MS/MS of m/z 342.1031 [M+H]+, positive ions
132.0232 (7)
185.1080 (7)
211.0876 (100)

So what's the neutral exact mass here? 341.0946
Candidate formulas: C11H10F3N9O (-0.6 ppm), C17H21Cl2NO2 (+2.6 ppm), C16H15N5O2S (+3.5 ppm), C8H11F4N9O2 (-4.0 ppm), C12H21Cl2F4NO (+6.4 ppm); 80 CHNOPSFCl formulas within 10 ppm
Q: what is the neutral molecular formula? C16H15N5O2S
Major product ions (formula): 211.0876 C13H11N2O+, 185.1080 C12H13N2+, 132.0232 C3H6N3OS+
Calc. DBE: 12
What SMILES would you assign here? COc1nnc(NC(=O)NC(c2ccccc2)c2ccncc2)s1
Instrument: Bruker timsTOF Pro 2
Which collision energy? 20 eV
CCS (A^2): 187.8
